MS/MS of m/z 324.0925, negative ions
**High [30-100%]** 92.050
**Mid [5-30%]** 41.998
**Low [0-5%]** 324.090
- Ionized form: [M-H]-
- Calc. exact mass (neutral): 325.0997
- From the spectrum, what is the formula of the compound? C16H15N5OS
- Precursor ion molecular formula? C16H14N5OS-
- Annotate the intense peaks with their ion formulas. 92.050 C6H6N-, 41.998 CNO-
- Structure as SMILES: O=C(Cc1cccnc1)NC1CN(c2ncnc3ccsc23)C1
- MS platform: Orbitrap ID-X
- CE: 30% (normalized)
